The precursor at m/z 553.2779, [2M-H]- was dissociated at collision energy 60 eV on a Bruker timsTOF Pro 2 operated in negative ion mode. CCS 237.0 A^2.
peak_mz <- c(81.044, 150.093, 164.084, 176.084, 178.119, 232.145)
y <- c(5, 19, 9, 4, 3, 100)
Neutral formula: C14H19N3O3. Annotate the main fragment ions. 232.145 C13H18N3O-, 176.084 C9H10N3O-, 164.084 C8H10N3O-, 150.093 C9H12NO-, 81.044 C4H5N2-. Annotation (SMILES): Cn1nccc1C(NC(=O)C1CCC=CCC1)C(=O)O.
